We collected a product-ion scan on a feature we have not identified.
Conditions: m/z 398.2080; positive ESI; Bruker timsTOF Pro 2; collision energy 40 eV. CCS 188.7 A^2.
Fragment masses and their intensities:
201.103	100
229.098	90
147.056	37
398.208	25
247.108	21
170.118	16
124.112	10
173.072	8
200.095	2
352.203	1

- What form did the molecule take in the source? [M+H]+
- MolecularFormula: C22H27N3O4
- Candidate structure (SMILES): O=C(O)C1CC2CCCCC2N1C(=O)C1CCN(c2nc3ccccc3o2)CC1
